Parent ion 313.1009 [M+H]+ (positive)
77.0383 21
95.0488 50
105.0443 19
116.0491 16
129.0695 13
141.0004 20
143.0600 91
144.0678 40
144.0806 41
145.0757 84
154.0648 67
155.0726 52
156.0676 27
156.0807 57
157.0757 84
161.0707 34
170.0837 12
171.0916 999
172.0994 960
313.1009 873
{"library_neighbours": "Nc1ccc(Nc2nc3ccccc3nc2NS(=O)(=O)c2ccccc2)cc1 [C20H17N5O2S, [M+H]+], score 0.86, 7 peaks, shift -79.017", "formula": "C17H16N2O2S", "fragments": "172.0994 C11H12N2+, 171.0916 C11H11N2+, 157.0757 C10H9N2+, 145.0757 C9H9N2+, 143.0600 C9H7N2+", "diagnostic_ions": "77.0383 = phenyl", "rdbe": "11", "smiles": "Nc1cccc2c1c1c(n2S(=O)(=O)c2ccccc2)CCC1", "instrument": "Orbitrap ID-X", "collision_energy": "NCE 20/30/60 merged"}
